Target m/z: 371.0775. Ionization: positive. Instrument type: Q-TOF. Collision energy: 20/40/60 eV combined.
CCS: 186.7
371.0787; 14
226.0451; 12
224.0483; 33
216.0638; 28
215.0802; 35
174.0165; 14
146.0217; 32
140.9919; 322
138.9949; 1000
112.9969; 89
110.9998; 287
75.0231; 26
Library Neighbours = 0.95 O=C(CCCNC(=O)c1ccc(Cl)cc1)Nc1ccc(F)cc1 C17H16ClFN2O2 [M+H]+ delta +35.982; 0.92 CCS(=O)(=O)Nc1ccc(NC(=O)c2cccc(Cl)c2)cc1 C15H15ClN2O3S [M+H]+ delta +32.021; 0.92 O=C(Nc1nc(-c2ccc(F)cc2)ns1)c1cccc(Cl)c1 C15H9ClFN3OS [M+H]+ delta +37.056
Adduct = [M+H]+
Candidate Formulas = C17H14ClF3N2O2 (+1.7 ppm), C15H13F3N4O2S (-2.5 ppm), C16H18O8S (-5.4 ppm), C9H20F2N2O7S2 (+6.0 ppm), C8H15F4N4O6P (+10.0 ppm); 165 CHNOPSFCl formulas within 10 ppm
Formula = C17H14ClF3N2O2
Smiles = O=C(CCCNC(=O)c1ccc(Cl)cc1)Nc1ccc(F)c(F)c1F
